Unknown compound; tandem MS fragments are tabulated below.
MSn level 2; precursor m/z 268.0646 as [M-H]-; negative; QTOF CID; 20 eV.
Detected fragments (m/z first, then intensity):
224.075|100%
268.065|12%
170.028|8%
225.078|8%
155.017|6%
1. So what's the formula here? C12H15NO4S
2. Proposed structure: Cc1cccc(S(=O)(=O)N2CCC(C(=O)O)C2)c1
3. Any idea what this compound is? 1-(3-methylbenzenesulfonyl)pyrrolidine-3-carboxylic acid
